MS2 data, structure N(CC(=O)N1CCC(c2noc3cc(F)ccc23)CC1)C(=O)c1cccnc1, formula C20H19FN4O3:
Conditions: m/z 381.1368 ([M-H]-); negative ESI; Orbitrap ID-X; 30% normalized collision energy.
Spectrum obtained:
#mass	relative abundance
117.0461	7
136.0207	78
138.0363	9
140.0520	12
161.0359	82
178.0627	12
202.0676	26
214.0543	4
219.0941	100
244.1095	4
381.1368	4
